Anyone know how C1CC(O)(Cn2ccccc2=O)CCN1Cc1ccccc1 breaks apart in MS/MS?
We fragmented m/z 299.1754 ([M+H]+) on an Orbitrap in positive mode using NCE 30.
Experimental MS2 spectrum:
91.0542,"562"
94.0652,"33"
96.0808,"37"
120.0808,"214"
162.0914,"999"
174.0916,"26"
186.1280,"599"
189.1024,"22"
204.1386,"126"
281.1654,"343"
299.1759,"108"
